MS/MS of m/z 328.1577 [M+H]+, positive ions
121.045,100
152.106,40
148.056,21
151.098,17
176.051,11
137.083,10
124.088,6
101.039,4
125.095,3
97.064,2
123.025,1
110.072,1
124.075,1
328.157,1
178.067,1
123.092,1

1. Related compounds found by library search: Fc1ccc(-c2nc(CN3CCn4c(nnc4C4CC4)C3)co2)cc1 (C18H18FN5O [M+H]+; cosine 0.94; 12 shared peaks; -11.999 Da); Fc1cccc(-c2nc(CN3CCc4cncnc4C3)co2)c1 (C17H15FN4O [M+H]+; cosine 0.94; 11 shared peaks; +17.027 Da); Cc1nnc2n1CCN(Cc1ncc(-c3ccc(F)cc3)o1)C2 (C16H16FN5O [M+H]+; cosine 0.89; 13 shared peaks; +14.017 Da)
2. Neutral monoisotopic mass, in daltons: 327.1495
3. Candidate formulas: C17H18FN5O (+2.7 ppm), C13H24ClF2N3O2 (-6.4 ppm), C12H18F5N5 (+6.7 ppm), C16H22FNO5 (+6.8 ppm), C15H28Cl2FNO (-8.5 ppm); 35 CHNOPSFCl formulas within 10 ppm
4. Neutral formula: C17H18FN5O
5. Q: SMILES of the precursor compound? CCc1nnc2n1CCN(Cc1coc(-c3ccc(F)cc3)n1)C2
6. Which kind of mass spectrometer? Bruker timsTOF Pro 2
7. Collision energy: 40 eV
8. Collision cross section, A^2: 171.0
